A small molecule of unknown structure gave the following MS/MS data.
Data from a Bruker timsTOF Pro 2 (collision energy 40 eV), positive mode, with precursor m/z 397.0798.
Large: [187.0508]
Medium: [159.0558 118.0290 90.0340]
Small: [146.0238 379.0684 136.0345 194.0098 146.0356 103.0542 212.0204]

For [M+H]+ the neutral molecule weighs 397.0798 - 1.0073 = 396.0725.
Of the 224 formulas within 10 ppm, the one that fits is C19H16N4O2S2 (+2.7 ppm, RDBE 14).
Fragments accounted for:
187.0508 C10H7N2O2+, loss of C9H10N2S2
159.0558 C9H7N2O+, loss of C10H10N2OS2
118.0290 C7H4NO+, loss of C12H13N3OS2
90.0340 C6H4N+, loss of C13H13N3O2S2
Structure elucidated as Cc1nnc(-c2ccc(C(=O)Nc3nc(-c4ccc(C)s4)c(C)s3)cc2)o1; its formula is C19H16N4O2S2.
